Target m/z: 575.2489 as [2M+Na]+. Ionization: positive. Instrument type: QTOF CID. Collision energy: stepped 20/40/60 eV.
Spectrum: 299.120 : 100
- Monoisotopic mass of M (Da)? 276.1296
- What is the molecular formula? C15H20N2OS
- PRECURSOR_FORMULA: C30H40N4NaO2S2+
- Formula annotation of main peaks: 299.120 C15H20N2NaOS+
